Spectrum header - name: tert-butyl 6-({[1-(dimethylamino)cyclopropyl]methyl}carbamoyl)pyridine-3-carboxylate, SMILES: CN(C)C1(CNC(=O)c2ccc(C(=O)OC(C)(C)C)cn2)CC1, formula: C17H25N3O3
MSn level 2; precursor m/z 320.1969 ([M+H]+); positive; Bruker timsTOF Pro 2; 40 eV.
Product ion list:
Major [> 30 %]: 246.124, 98.097, 86.096, 70.065. Moderate [5–30 %]: 264.135, 231.100, 219.077, 150.019, 141.103, 122.024, 114.115, 111.092. Minor [≤ 5 %]: 235.096, 136.040, 109.076, 83.072.
